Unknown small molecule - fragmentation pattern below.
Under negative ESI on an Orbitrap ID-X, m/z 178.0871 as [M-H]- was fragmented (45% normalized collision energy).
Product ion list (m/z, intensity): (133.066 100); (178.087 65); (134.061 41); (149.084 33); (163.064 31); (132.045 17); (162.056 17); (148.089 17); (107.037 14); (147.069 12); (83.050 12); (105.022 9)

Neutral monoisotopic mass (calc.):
179.0946
Molecular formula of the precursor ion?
C10H12NO2-
Can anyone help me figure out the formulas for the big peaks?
149.084 C9H11NO-; 134.061 C8H8NO-; 133.066 C9H9O-
Peak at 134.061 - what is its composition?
C8H8NO-
What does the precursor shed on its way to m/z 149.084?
CHO
Formula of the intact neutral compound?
C10H13NO2
Hydrogen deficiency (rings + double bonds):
5
Which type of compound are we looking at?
Monoterpenoids
Moieties:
phenol; benzene ring
Identify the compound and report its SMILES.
Cc1cc(O)c(C(C)C)cc1N=O
